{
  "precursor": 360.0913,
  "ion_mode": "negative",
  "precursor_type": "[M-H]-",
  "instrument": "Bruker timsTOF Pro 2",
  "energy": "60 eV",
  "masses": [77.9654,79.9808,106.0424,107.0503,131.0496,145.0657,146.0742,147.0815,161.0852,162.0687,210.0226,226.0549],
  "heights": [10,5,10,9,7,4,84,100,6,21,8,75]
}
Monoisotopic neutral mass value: 361.0984
The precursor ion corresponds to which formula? C18H18NO5S-
Major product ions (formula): 226.0549 C10H12NO3S-, 210.0226 C9H8NO3S-, 147.0815 C10H11O-, 146.0742 C10H10O-, 131.0496 C9H7O-, 107.0503 C7H7O-, 106.0424 C7H6O-, 77.9654 NO2S-
Ion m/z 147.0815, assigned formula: C10H11O-
Q: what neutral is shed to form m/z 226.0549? C8H6O2
Suggest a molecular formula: C18H19NO5S
What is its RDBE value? 10
Groups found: carboxylic acid; sulfonamide; benzene ring
Any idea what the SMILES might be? CC1(C)Cc2cc(S(=O)(=O)NCc3ccc(C(=O)O)cc3)ccc2O1
